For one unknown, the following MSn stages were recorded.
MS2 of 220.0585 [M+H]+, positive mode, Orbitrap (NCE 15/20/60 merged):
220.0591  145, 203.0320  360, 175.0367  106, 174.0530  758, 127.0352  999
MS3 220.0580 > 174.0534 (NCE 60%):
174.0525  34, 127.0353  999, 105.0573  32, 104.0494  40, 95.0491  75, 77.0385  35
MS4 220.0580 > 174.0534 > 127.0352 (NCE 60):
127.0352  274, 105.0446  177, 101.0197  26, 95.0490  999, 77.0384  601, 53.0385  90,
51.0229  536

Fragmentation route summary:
C9H9F3NO2+ -(CH2O2)-> C8H7F3N+ -(CH2FN)-> C7H5F2+
Q: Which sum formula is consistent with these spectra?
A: C9H8F3NO2
Q: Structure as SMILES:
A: NC(C(=O)O)c1ccc(C(F)(F)F)cc1
